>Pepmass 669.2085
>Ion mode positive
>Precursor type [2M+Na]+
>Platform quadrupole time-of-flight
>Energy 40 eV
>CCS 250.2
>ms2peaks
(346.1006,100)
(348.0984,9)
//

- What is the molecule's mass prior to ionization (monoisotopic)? 323.1104
- MolecularFormula: C15H18FN3O2S
